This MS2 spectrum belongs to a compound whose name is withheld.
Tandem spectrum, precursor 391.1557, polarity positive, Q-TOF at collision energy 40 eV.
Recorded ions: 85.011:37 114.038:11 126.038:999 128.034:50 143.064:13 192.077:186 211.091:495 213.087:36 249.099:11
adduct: [M+H]+
formula: C17H22N6O3S
groups: amide; imidazole; thiazole; pyrimidine
smiles: Cc1nc(CCNC(=O)CCCn2cnc3c2c(=O)n(C)c(=O)n3C)cs1
name: 4-(1,3-dimethyl-2,6-dioxo-2,3,6,7-tetrahydro-1H-purin-7-yl)-N-[2-(2-methyl-1,3-thiazol-4-yl)ethyl]butanamide
